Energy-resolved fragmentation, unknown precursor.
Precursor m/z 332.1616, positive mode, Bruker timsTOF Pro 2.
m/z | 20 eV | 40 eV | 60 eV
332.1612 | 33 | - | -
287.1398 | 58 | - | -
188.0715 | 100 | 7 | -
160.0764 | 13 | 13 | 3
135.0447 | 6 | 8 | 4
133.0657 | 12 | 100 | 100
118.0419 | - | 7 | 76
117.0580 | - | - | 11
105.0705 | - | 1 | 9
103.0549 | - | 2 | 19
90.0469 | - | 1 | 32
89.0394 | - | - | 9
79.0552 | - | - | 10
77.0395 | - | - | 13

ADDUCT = [M+H]+
FRAGMENTS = 287.1398 C16H19N2O3+; 188.0715 C11H10NO2+; 160.0764 C10H10NO+; 118.0419 C6H4N3+; 117.0580 C8H7N+; 90.0469 C7H6+; 77.0395 C6H5+
FORMULA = C17H21N3O4
SMILES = COc1ccc(-c2nc(CN3CCOC(C)C3C(N)=O)co2)cc1
